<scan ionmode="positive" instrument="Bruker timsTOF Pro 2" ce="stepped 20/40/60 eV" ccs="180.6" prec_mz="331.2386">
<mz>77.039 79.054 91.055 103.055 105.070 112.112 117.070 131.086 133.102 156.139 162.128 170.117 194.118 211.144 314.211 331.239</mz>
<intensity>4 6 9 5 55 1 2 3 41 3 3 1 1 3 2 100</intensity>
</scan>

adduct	[M+H]+
formula	C20H30N2O2
smiles	CCc1ccccc1CCN1CCC(C2OCCC2C(N)=O)CC1
name	(2R,3S)-2-{1-[2-(2-ethylphenyl)ethyl]piperidin-4-yl}oxolane-3-carboxamide
